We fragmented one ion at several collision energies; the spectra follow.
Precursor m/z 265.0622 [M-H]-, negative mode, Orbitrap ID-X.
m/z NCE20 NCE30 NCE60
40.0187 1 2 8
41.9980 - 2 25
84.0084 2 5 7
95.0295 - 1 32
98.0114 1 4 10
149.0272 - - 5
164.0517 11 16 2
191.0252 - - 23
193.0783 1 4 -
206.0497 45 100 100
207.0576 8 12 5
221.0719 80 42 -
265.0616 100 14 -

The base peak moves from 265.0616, C12H10FN2O4-, at the lowest energy to 206.0497, C10H7FN2O2-, at the highest.
Which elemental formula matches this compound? C12H11FN2O4. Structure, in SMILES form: CC1(c2ccc(F)cc2)NC(=O)N(CC(=O)O)C1=O.
